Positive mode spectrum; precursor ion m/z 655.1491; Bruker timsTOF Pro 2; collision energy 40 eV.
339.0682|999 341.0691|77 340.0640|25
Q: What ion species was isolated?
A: [2M+Na]+
Q: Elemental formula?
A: C15H13FN4OS
Q: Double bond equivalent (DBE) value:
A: 11
